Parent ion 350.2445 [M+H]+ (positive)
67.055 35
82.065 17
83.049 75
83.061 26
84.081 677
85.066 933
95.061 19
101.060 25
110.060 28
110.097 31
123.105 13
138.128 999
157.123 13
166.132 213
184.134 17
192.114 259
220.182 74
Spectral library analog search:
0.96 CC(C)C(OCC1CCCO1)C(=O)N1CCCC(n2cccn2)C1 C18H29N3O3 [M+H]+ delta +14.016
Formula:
C19H31N3O3
Anyone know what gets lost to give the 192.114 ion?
C9H18O2
Structure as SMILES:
Cc1cnn(C2CCCN(C(=O)C(OCC3CCCO3)C(C)C)C2)c1
MS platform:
Bruker timsTOF Pro 2
Collision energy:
40 eV
Collision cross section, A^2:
182.1
